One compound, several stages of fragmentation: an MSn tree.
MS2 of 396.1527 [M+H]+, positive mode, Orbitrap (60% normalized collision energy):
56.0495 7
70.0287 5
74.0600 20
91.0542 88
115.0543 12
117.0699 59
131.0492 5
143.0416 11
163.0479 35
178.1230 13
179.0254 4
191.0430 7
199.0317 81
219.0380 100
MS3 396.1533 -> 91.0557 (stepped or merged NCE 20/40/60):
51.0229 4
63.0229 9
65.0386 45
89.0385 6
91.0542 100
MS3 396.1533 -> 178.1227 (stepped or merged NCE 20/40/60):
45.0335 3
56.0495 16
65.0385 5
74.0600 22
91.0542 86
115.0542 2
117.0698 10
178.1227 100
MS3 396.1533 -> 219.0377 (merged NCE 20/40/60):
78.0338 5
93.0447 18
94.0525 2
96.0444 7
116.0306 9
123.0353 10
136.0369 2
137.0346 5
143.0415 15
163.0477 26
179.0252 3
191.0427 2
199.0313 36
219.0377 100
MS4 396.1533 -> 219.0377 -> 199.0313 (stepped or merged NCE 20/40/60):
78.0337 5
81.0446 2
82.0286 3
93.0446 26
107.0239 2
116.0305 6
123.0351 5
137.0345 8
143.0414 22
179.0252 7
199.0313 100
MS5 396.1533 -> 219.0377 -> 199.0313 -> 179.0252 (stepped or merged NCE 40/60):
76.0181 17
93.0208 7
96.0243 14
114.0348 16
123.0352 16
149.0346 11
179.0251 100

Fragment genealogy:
C19H21F3N3O3+ -(C8H5F3N2O2)-> C11H16NO+
C19H21F3N3O3+ -(C11H15NO)-> C8H6F3N2O2+ -(FH)-> C8H5F2N2O2+ -(FH)-> C8H4FN2O2+
{"formula": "C19H20F3N3O3", "smiles": "O=C(Nc1cccn(CC(F)(F)F)c1=O)N1CCOC(Cc2ccccc2)C1"}
